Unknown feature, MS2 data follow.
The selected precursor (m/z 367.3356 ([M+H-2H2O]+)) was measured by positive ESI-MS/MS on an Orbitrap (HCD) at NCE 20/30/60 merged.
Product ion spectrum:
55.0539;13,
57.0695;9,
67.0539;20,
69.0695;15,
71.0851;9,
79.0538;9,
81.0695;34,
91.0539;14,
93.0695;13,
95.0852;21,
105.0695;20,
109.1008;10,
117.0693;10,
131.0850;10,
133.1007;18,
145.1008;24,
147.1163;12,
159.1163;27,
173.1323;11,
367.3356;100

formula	C27H46O2
smiles	CC(C)CCCC(C)C1CCC2C3C(O)C=C4CC(O)CCC4(C)C3CCC12C
name	7alpha-Hydroxycholesterol
